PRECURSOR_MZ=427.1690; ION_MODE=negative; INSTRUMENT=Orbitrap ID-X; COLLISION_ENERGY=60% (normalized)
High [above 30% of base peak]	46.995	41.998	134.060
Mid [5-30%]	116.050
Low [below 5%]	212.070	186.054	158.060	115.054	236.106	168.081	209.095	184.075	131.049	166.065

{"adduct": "[M-H]-", "neutral_mass": "428.1770", "formula": "C23H28N2O4S", "smiles": "S(C)CCC(NC(=O)C(Cc1ccccc1)NC(=O)c1ccc(C)cc1)C(=O)OC"}
